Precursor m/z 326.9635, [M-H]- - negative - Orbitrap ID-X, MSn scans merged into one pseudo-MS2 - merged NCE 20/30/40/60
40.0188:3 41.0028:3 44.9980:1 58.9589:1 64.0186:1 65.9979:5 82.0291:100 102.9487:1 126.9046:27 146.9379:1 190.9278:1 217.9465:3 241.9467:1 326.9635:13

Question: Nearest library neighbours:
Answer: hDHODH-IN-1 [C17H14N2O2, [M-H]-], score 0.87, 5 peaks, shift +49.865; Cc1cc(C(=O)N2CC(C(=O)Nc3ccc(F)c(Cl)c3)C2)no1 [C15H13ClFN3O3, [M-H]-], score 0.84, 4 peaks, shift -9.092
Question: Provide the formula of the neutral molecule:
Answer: C11H9IN2O2
Question: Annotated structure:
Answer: Cc1oncc1C(=O)Nc1ccc(I)cc1
